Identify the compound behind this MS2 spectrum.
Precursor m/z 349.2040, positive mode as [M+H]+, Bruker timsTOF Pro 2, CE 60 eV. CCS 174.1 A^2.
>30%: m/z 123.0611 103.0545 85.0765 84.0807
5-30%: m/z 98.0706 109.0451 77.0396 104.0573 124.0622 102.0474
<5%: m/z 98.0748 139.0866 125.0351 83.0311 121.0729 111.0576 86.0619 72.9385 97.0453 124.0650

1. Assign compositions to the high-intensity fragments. 123.0611 C8H8F+; 103.0545 C8H7+; 85.0765 C4H9N2+
2. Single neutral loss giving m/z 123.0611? C10H18N4O2
3. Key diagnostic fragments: 109.0451 = fluorobenzyl
4. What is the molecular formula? C18H25FN4O2
5. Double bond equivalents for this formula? 8
6. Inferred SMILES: CC(CC(=O)NC(C)(C)c1noc(CN(C)C)n1)c1ccc(F)cc1
